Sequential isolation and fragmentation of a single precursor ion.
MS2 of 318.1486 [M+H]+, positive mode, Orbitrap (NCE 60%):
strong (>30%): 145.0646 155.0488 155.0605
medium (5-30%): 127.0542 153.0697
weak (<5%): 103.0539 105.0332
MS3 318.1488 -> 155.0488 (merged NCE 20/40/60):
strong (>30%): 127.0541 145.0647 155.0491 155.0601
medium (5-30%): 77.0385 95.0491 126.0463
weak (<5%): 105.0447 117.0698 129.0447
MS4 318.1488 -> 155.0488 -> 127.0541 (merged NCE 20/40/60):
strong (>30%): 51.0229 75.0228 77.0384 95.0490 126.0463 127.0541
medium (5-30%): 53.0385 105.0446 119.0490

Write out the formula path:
C21H20NO2+ -(C10H13NO)-> C11H7O+ -(CO)-> C10H7+
Provide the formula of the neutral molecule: C21H19NO2. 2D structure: O=C(c1ccc2ccccc2c1)N1CCOC(c2ccccc2)C1.
